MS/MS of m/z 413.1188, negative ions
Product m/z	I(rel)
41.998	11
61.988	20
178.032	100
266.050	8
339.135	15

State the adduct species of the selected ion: [M-H]-
Which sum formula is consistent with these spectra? C22H18N6OS
Major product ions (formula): 266.050 C13H8N5S-; 41.998 CNO-
Contained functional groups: amide, thioether, benzene ring, pyrazole
Identity: N-BENZYL-2-[(9-PHENYLPYRAZOLO[1,5-A][1,2,4]TRIAZOLO[3,4-C]PYRAZIN-3-YL)SULFANYL]ACETAMIDE
Annotation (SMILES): O=C(CSc1nnc2c3cc(-c4ccccc4)nn3ccn12)NCc1ccccc1
Which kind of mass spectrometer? Orbitrap ID-X
Energy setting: NCE 15
